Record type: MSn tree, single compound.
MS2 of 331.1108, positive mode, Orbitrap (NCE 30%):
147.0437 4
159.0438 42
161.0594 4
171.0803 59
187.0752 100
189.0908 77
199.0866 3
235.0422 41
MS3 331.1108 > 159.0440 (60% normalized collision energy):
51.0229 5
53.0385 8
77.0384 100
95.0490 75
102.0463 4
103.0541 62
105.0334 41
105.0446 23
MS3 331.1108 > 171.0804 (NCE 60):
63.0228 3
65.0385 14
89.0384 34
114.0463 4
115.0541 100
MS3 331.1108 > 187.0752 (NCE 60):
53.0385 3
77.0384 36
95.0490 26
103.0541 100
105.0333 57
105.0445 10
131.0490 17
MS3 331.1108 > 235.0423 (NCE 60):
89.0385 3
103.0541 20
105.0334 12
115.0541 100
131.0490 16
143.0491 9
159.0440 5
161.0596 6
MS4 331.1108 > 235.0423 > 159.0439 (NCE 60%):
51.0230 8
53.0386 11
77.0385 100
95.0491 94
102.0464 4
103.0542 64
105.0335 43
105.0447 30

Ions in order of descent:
C17H19N2O3S+ -(C5H8N2O2S)-> C12H11O+
C17H19N2O3S+ -(C5H8N2)-> C12H11O3S+
1. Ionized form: [M+H]+
2. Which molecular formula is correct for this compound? C17H18N2O3S
3. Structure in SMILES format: CCOc1ccc(S(=O)(=O)n2ccnc2CC)c2ccccc12
